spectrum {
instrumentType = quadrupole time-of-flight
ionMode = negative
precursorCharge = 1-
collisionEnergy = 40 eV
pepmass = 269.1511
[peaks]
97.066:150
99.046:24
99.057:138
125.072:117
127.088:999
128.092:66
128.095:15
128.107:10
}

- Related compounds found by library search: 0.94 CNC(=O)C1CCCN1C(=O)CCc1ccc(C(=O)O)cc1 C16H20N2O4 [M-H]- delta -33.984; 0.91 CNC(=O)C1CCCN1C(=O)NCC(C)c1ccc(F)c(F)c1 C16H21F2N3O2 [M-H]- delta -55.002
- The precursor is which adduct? [M-H]-
- Formulas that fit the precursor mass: C13H22N2O4 (+1.6 ppm), C10H23FN2O5 (-2.7 ppm), C16H21F3 (-4.3 ppm), C8H23ClN6O2 (+4.7 ppm), C13H25ClF2O (+8.1 ppm); 12 CHNOPSFCl formulas within 10 ppm
- Empirical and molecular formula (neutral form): C13H22N2O4
- Formula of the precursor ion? C13H21N2O4-
- Main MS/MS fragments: 127.088 C6H11N2O-; 125.072 C6H9N2O-; 99.057 C4H7N2O-; 97.066 C6H9O-
- Degrees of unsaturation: 4
- Structure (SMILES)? O=C(O)CC(C)(C)CC(=O)N1CCCC1C(=O)NC
